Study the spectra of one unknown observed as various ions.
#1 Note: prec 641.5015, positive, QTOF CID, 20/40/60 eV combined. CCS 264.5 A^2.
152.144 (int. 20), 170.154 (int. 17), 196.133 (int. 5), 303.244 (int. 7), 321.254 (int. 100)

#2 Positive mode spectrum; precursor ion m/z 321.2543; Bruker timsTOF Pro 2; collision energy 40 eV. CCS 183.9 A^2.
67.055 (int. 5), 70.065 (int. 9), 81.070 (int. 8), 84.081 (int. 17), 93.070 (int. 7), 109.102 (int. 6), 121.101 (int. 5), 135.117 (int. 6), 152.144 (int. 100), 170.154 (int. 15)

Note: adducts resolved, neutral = 320.2471 from 641.5015 as [2M+H]+, 320.2470 from 321.2543 as [M+H]+.
1. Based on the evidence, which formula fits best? C19H32N2O2
2. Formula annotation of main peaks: from the [2M+H]+ precursor, 321.254 C19H33N2O2+; 303.244 C19H31N2O+; 196.133 C11H18NO2+; 170.154 C10H20NO+; 152.144 C10H18N+
3. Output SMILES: O=C(NCC1CC2CCC1C2)N1CCC(O)C(C2CCCC2)C1
